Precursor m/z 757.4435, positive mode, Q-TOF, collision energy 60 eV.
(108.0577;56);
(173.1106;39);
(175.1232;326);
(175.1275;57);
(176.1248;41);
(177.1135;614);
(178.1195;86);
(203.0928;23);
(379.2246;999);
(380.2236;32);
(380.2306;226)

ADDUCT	[2M+H]+
FORMULA	C21H26N6O
FRAGMENTS	379.2246 C21H27N6O+, 177.1135 C9H13N4+, 175.1232 C11H15N2+
RDBE	12
GROUPS	amide, tertiary amine, pyridine, piperidine
SMILES	C1CCCN(Cc2ccncc2)C1C(=O)Nc1ccc2nnc(C(C)C)n2c1
